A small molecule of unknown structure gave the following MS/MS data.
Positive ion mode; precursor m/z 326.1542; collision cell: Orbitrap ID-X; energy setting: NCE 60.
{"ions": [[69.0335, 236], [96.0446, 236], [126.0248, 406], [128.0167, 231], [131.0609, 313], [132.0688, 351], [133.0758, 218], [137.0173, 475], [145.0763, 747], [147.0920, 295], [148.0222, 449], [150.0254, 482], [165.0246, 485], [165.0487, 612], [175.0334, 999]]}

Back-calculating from [M+H]+, 326.1542 - 1.0073 yields a neutral mass of 325.1469 Da.
The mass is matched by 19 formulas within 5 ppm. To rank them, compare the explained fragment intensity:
C15H23N3O3S +2.8 ppm, 97%
C13H20FN7S -4.8 ppm, 82%
C12H22ClF2N5O -3.6 ppm, 61%
C11H22F2N5O2P -3.1 ppm, 54%
m/z 69.0335 fits C15H23N3O3S (as C4H5O+) and rules out C13H20FN7S.
Fragment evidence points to C15H23N3O3S; deviation +2.8 ppm, 6 rings plus double bonds.
Working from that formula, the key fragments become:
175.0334 C9H7N2S+, loss of C6H17NO3
165.0487 C8H9N2S+, loss of C7H15NO3
150.0254 C7H6N2S+, loss of C8H18NO3
147.0920 C9H11N2+, loss of C6H13NO3S
145.0763 C9H9N2+, loss of C6H15NO3S
137.0173 C6H5N2S+, loss of C9H19NO3
132.0688 C8H8N2+, loss of C7H16NO3S
131.0609 C8H7N2+, loss of C7H17NO3S
126.0248 C5H6N2S+, loss of C10H18NO3
Proposed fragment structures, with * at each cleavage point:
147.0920 *c1cccnc1N1CCC(*)C1
145.0763 *c1cccnc1N1CCC(*)C1
Confirmed: O=S(=O)(c1cccnc1N1CCC(CO)C1)N1CCCCC1 (C15H23N3O3S).
